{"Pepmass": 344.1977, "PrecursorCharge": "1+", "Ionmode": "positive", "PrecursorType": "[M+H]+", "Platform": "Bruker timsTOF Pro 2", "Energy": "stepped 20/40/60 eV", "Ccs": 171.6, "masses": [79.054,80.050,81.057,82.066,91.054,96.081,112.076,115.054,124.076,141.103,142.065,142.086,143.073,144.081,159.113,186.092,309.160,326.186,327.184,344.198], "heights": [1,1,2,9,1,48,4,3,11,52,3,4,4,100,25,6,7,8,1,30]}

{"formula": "C19H25N3O3", "smiles": "Cc1cccc2c(CCC(=O)N3CCCC(O)(CC(N)=O)C3)c[nH]c12", "name": "2-{3-hydroxy-1-[3-(7-methyl-1H-indol-3-yl)propanoyl]piperidin-3-yl}acetamide"}
